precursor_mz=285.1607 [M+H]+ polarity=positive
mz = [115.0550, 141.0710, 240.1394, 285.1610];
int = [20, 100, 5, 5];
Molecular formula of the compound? C17H20N2O2
Annotate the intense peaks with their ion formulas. 240.1394 C16H18NO+; 141.0710 C11H9+
What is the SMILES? COC1CC(C(N)=O)N(Cc2cccc3ccccc23)C1
MS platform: Bruker timsTOF Pro 2
Energy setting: stepped 20/40/60 eV
CCS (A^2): 164.2
